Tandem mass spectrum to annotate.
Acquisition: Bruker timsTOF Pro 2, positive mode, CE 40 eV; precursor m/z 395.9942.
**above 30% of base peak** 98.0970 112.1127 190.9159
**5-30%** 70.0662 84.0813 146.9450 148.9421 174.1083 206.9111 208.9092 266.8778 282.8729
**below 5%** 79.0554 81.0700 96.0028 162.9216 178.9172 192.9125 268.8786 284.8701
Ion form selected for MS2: [M+H]+. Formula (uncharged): C13H18BrNO4S2. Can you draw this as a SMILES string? COC(=O)c1cc(Br)c(S(=O)(=O)N(CC(C)C)C2CC2)s1. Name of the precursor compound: methyl 4-bromo-5-[cyclopropyl(2-methylpropyl)sulfamoyl]thiophene-2-carboxylate.
